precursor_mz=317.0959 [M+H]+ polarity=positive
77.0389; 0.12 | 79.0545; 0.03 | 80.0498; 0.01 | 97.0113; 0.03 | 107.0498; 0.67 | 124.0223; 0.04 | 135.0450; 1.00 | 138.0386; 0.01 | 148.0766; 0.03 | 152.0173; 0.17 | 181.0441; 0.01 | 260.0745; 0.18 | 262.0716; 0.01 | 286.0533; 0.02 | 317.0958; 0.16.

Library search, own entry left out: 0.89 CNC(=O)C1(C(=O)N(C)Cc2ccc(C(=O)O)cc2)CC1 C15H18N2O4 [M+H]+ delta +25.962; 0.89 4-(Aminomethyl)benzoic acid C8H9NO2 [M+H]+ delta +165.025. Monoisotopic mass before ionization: 316.0882. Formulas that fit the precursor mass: C24H12O (-0.6 ppm), C9H22ClN4O2PS (-1.1 ppm), C16H16N2O3S (+1.5 ppm), C14H18F2N2S2 (+2.1 ppm), C10H21ClN2O5S (+8.4 ppm); 63 CHNOPSFCl formulas within 10 ppm. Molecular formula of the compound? C16H16N2O3S. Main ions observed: 152.0173 C7H6NOS+; 135.0450 C8H7O2+; 124.0223 C6H6NS+; 107.0498 C7H7O+; 77.0389 C6H5+. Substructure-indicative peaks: 77.0389 = phenyl. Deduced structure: CN(Cc1ccc(C(=O)O)cc1)C(=O)c1csc(C2CC2)n1. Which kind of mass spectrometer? Bruker timsTOF Pro 2. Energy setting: stepped 20/40/60 eV. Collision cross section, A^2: 177.4.
